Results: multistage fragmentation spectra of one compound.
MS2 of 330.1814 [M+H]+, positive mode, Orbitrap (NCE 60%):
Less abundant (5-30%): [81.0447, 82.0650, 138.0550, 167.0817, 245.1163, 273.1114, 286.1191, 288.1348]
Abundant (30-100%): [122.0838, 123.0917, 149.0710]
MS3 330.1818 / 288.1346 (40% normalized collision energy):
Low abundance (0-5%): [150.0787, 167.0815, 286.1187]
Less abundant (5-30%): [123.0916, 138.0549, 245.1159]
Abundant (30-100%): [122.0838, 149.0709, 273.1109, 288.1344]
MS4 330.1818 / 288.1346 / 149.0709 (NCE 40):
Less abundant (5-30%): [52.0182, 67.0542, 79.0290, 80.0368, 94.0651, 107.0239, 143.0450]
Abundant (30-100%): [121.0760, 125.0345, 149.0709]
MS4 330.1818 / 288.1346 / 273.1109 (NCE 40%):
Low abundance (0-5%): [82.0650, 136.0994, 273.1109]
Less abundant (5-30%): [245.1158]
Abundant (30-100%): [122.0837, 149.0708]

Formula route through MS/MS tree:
C18H24N3O3+, minus C3H6 gives C15H18N3O3+, minus C7H9NO2 gives C8H9N2O+
C18H24N3O3+, minus C3H6 gives C15H18N3O3+, minus CH3 gives C14H15N3O3+
Q: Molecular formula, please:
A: C18H23N3O3
Q: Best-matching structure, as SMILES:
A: COc1ccc(NC(=O)c2cnc3n2CCCC3)cc1OC(C)C
